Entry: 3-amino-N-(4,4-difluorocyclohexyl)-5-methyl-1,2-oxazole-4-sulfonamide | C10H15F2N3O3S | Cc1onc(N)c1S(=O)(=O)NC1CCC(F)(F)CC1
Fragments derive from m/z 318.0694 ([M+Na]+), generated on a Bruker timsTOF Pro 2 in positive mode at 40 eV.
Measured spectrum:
206.9833	14	C6H4N2NaO3S+
156.0211	8
128.0284	100	C4H5F2NNa+
